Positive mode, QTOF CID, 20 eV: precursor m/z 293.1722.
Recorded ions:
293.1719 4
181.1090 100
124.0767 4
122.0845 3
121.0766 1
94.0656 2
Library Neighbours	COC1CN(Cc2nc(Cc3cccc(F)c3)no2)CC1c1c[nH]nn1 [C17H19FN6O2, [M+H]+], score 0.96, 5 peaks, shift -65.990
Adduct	[M+H]+
Neutral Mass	292.1648
Formula	C13H20N6O2
Fragments	181.1090 C8H13N4O+
Smiles	C1(c2c[nH]nn2)CN(Cc2nc(CCC)no2)CC1OC
